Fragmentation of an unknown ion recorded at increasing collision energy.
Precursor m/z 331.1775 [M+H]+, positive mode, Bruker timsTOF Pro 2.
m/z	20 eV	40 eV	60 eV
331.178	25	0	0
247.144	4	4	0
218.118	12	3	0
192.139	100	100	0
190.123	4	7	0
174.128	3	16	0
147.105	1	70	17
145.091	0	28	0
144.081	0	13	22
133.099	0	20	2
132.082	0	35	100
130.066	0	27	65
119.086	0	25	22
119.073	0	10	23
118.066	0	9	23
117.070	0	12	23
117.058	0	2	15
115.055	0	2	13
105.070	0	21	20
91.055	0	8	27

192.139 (C12H18NO+) is most intense at low collision energy but is overtaken by 132.082 (C9H10N+) at high collision energy.
Which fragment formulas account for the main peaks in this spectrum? 218.118 C13H16NO2+; 192.139 C12H18NO+; 174.128 C12H16N+; 147.105 C10H13N+; 145.091 C10H11N+; 144.081 C10H10N+; 132.082 C9H10N+; 130.066 C9H8N+
Top-ranked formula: C17H22N4O3
Proposed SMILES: CCc1ccc(C2CN(C(=O)NCc3nonc3C)CCO2)cc1
